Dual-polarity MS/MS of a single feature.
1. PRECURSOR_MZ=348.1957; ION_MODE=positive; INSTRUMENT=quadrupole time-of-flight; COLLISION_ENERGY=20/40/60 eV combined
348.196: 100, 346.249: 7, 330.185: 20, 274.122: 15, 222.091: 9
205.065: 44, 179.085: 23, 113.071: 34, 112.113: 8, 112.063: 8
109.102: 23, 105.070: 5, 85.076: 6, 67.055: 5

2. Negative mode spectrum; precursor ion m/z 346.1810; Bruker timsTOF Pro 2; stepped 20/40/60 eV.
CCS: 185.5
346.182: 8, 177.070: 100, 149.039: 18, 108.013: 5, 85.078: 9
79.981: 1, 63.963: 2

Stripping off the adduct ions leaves 347.1884 from 348.1957 as [M+H]+; 347.1883 from 346.1810 as [M-H]-.
{"formula": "C15H29N3O4S", "fragments": "from the [M+H]+ precursor, 330.185 C15H28N3O3S+; 274.122 C11H20N3O3S+; 222.091 C7H16N3O3S+; 113.071 C5H9N2O+; 109.102 C8H13+", "name": "4-(ethanesulfonyl)-N-(2,2,5,5-tetramethyloxolan-3-yl)piperazine-1-carboxamide", "smiles": "CCS(=O)(=O)N1CCN(C(=O)NC2CC(C)(C)OC2(C)C)CC1"}
